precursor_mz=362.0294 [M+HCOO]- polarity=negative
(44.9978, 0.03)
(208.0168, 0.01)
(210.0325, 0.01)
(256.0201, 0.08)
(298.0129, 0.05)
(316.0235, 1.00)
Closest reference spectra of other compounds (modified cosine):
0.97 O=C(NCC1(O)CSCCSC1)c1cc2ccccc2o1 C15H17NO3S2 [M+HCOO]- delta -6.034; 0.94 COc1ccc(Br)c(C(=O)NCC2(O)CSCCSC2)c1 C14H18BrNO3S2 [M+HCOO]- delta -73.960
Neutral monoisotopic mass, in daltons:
317.0311
Possible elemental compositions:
C13H16ClNO2S2 (+0.3 ppm), C8H9Cl2N9O (+1.5 ppm), C14H3F4N5 (-4.0 ppm); 39 CHNOPSFCl formulas within 5 ppm
Neutral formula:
C13H16ClNO2S2
Composition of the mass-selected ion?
C14H17ClNO4S2-
Major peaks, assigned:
316.0235 C13H15ClNO2S2-; 298.0129 C13H13ClNOS2-; 256.0201 C11H11ClNO2S-
Substructures:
amide, alcohol, thioether, benzene ring, aryl chloride
Tentative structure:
O=C(NCC1(O)CSCCSC1)c1cccc(Cl)c1
Instrument:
Orbitrap ID-X
CE:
NCE 20
